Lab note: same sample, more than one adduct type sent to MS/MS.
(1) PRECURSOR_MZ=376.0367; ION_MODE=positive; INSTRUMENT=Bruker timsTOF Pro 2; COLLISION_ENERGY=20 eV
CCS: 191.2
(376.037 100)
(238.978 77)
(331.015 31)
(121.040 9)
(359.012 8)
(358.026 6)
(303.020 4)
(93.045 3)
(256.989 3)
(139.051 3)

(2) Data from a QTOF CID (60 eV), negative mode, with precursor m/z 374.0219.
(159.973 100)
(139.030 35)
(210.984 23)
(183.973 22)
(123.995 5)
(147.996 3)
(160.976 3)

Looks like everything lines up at 375.0294 from 376.0367 as [M+H]+; 375.0292 from 374.0219 as [M-H]- neutral.
1. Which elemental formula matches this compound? C16H11Cl2N5O2
2. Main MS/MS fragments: from the [M+H]+ precursor, 359.012 C16H9Cl2N4O2+, 358.026 C16H10Cl2N5O+, 331.015 C15H9Cl2N4O+, 238.978 C10H5Cl2N2O+, 121.040 C6H5N2O+
3. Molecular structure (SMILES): NC(=O)c1cccc(NC(=O)c2ccn(-c3ccc(Cl)c(Cl)c3)n2)n1
